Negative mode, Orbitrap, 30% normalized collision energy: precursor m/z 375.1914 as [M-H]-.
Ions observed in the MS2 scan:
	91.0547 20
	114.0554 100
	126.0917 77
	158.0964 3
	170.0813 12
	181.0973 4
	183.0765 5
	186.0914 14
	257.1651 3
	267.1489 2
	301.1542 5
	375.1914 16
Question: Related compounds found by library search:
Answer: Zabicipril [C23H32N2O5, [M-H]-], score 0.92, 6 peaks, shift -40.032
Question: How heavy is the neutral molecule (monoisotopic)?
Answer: 376.1998
Question: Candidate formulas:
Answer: C16H32F3O4P (-0.9 ppm), C20H28N2O5 (-3.0 ppm), C16H29F5N2S (+4.0 ppm), C11H30F2N8S2 (-4.3 ppm); 32 CHNOPSFCl formulas within 5 ppm
Question: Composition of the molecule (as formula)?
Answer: C20H28N2O5
Question: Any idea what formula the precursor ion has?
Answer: C20H27N2O5-
Question: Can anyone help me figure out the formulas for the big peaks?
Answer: 301.1542 C17H21N2O3-, 186.0914 C12H12NO-, 183.0765 C8H11N2O3-, 181.0973 C9H13N2O2-, 170.0813 C8H12NO3-, 126.0917 C7H12NO-, 114.0554 C5H8NO2-, 91.0547 C7H7-
Question: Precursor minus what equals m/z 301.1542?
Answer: C3H6O2
Question: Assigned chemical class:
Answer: Organic acids and derivatives > Carboxylic acids and derivatives > Amino acids, peptides, and analogues
Question: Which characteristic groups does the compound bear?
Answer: carboxylic acid; ester; amide; secondary amine; benzene ring; pyrrolidine
Question: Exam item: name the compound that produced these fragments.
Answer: enalapril
Question: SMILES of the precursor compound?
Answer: CCOC(=O)C(CCc1ccccc1)NC(C)C(=O)N1CCCC1C(=O)O
